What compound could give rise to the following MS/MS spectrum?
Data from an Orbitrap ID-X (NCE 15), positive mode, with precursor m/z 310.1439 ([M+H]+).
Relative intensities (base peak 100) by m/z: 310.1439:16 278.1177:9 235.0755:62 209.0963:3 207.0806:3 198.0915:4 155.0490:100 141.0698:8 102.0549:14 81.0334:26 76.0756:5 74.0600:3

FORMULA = C19H19NO3
GROUPS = amide, methoxy, benzene ring, furan
SMILES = COCCN(Cc1ccoc1)C(=O)c1cccc2ccccc12
